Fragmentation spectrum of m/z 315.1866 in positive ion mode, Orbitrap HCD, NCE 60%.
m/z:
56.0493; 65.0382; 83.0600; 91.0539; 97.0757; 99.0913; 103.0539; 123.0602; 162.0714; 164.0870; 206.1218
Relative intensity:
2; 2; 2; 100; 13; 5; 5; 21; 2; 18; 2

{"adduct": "[M+H]+", "formula": "C19H23FN2O", "fragments": "164.0870 C10H11FN+; 123.0602 C8H8F+; 103.0539 C8H7+; 97.0757 C5H9N2+; 91.0539 C7H7+", "rdbe": "9", "smiles": "OC(CN1CCN(Cc2ccccc2)CC1)c1ccc(F)cc1"}
